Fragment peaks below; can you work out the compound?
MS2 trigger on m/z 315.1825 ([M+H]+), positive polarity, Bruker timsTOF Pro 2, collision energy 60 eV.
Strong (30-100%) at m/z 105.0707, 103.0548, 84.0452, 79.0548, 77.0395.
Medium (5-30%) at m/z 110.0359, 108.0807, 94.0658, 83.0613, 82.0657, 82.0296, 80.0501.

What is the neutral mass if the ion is [M+H]+? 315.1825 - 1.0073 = 314.1752 Da.
Neutral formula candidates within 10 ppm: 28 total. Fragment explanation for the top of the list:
C14H23FN4O3 -0.6 ppm, 100%
C15H27N2O3P -2.2 ppm, 100%
C17H22N4O2 +3.0 ppm, 100%
C14H26N4O2S -7.7 ppm, 100%
C10H19FN10O +7.9 ppm, 100%
Tied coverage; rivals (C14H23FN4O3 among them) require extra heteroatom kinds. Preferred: C17H22N4O2, +3.0 ppm, RDBE 9.
With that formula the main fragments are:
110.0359 C4H4N3O+, loss of C13H19NO
105.0707 C8H9+, loss of C9H14N4O2
103.0548 C8H7+, loss of C9H16N4O2
84.0452 C4H6NO+, loss of C13H17N3O
82.0657 C5H8N+, loss of C12H15N3O2
79.0548 C6H7+, loss of C11H16N4O2
77.0395 C6H5+, loss of C11H18N4O2; phenyl
Substructures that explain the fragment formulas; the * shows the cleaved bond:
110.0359 *C(=O)c1cn(C)nn1
105.0707 *c1c(C)cccc1C
103.0548 *c1c(C)cccc1C
82.0657 *C1CCN(*)CC1
In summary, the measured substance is Cc1cccc(C)c1OC1CCN(C(=O)c2cn(C)nn2)CC1, of composition C17H22N4O2.
